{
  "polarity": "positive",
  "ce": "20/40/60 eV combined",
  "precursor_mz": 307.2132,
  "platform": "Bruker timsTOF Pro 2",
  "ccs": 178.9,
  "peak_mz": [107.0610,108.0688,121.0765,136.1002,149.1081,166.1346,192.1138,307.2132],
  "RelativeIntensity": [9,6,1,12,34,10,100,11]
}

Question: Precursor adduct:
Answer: [M+H]+
Question: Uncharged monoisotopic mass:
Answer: 306.2056
Question: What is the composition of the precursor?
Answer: C16H27N4O2+
Question: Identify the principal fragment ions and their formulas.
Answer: 192.1138 C10H14N3O+; 149.1081 C9H13N2+; 136.1002 C8H12N2+
Question: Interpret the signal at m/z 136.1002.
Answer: C8H12N2+
Question: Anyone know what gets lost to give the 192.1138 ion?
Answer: C6H13NO
Question: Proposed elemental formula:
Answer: C16H26N4O2
Question: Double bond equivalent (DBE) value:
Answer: 6
Question: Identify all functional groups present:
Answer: methoxy; urea; imidazole
Question: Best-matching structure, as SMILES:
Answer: COC1(CNC(=O)NCCc2cn3c(n2)CCCC3)CCC1
